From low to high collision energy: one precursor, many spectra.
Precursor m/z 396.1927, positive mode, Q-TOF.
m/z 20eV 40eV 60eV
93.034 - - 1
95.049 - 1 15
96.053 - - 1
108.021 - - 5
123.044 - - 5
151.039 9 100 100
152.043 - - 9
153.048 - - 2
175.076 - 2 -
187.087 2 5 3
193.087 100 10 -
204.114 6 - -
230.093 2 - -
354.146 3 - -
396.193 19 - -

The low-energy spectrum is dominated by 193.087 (C11H13O3+), the high-energy spectrum by 151.039 (C8H7O3+).
Question: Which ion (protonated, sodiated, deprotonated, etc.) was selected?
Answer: [M+H]+
Question: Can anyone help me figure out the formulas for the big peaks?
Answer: 193.087 C11H13O3+, 151.039 C8H7O3+, 95.049 C6H7O+
Question: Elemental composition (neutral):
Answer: C22H25N3O4
Question: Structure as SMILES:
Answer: COc1ccc(C(=O)NC(C)Cn2ncc3ccccc3c2=O)c(OC(C)C)c1
